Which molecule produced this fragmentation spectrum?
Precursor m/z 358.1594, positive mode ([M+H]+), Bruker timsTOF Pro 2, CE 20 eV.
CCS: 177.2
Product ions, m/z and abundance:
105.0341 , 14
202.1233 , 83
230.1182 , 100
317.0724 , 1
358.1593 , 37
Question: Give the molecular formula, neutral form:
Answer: C19H23N3O2S
Question: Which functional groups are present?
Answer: amide, benzene ring, piperidine, thiazole
Question: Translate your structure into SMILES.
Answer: CN(Cc1nccs1)C(=O)C1(C)CCCN(C(=O)c2ccccc2)C1
Question: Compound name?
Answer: 1-benzoyl-N,3-dimethyl-N-[(1,3-thiazol-2-yl)methyl]piperidine-3-carboxamide
